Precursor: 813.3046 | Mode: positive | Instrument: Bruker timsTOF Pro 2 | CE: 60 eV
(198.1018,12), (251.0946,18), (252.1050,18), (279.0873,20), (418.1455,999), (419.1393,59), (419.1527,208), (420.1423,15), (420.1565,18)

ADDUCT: [2M+Na]+
FORMULA: C18H20F3N5O2
SMILES: CN(C(=O)CN1CCC(c2nc(-c3ccncc3)no2)(C(F)(F)F)C1)C1CC1
